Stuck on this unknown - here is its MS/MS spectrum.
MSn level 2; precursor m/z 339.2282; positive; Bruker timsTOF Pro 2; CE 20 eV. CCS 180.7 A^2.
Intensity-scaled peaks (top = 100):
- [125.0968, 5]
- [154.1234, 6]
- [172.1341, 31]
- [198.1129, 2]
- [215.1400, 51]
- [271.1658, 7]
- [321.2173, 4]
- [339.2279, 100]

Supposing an [M+H]+ ion, M works out to 339.2282 - 1.0073 = 338.2209 Da.
24 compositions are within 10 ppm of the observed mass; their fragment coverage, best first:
C18H30N2O4 +1.1 ppm, 100%
C12H31N6O3P +4.1 ppm, 98%
C11H27FN8O3 +5.6 ppm, 98%
C11H30N8O2S -0.9 ppm, 94%
C16H32F2N2OS +1.7 ppm, 70%
Candidate C18H30N2O4 preferred (+1.1 ppm, RDBE 5); candidates such as C12H31N6O3P achieve the same coverage only with more heteroatom kinds.
How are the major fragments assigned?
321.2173 C18H29N2O3+, loss of water (H2O)
271.1658 C13H23N2O4+, loss of C5H8
215.1400 C10H19N2O3+, loss of C8H12O
172.1341 C9H18NO2+, loss of C9H13NO2
154.1234 C9H16NO+, loss of C9H15NO3
125.0968 C8H13O+, loss of C10H18N2O3
Q: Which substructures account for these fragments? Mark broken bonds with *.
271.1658 *OCCC(*)NC(=O)N1CC(C)(C)OC2(CCOC2)C1
215.1400 *NC(=O)N1CC(C)(C)OC2(CCOC2)C1
172.1341 *N1CC(C)(C)OC2(CCOC2)C1
125.0968 *C1CCOC2(CCC2)C1
Compound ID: 7,7-dimethyl-N-{5-oxaspiro[3.5]nonan-8-yl}-2,6-dioxa-9-azaspiro[4.5]decane-9-carboxamide; molecular formula C18H30N2O4; SMILES CC1(C)CN(C(=O)NC2CCOC3(CCC3)C2)CC2(CCOC2)O1
